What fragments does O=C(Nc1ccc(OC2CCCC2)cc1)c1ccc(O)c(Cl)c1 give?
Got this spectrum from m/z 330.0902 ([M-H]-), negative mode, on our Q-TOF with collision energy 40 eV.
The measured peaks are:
	153.9828 1.000
	125.9879 0.702
	107.0383 0.373
	261.0205 0.251
	126.9958 0.233
	330.0887 0.020
Collision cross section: 191.1
